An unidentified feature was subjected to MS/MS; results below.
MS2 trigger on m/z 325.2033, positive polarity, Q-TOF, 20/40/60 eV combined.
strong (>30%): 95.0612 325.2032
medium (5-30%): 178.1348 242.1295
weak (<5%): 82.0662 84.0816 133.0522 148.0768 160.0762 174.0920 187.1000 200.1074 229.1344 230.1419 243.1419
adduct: [M+H]+
formula: C19H24N4O
smiles: COc1ccc2[nH]cc(C3CCN(Cc4ccnn4C)CC3)c2c1
